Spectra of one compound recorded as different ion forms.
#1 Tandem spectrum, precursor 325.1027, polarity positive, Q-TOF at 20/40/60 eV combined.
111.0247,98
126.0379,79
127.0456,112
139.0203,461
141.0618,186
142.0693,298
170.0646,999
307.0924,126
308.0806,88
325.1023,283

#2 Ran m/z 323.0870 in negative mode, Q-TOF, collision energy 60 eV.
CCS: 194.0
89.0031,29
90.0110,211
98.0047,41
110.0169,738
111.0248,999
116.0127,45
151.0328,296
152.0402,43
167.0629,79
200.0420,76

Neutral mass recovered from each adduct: 324.0954 from 325.1027 as [M+H]+; 324.0943 from 323.0870 as [M-H]-.
What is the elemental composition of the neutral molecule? C15H17FN2O3S
Peak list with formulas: from the [M-H]- precursor, 151.0328 C7H7N2S-, 116.0127 C7H2NO-, 111.0248 C6H4FO-, 110.0169 C6H3FO-, 90.0110 C6H2O-
Canonical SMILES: c1(C(=O)NC(CO)c2csc(C(C)C)n2)ccc(O)c(F)c1
